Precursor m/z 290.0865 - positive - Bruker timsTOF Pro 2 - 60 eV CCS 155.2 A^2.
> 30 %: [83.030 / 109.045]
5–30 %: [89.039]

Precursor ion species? [M+H]+
Identify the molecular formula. C12H16FNO4S
Formula, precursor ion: C12H17FNO4S+
Write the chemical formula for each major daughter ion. 109.045 C7H6F+
Hallmark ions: 109.045 = fluorobenzyl
SMILES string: CCCN(CC(=O)O)S(=O)(=O)c1ccc(F)cc1C
Identify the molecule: 2-(N-propyl-4-fluoro-2-methylbenzenesulfonamido)acetic acid
